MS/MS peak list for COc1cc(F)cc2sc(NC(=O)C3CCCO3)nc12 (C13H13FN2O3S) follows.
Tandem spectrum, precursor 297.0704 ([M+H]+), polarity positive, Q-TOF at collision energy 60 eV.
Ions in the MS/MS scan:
- Strong: 184.0107 [C7H5FN2OS+]
- Medium: 113.9937, 129.0046, 157.0000, 199.0338 [C8H8FN2OS+]
- Weak: 71.0499 [C4H7O+], 85.0326, 141.0050 [C6H4FNS+], 152.0383, 209.9901 [C8H3FN2O2S+]
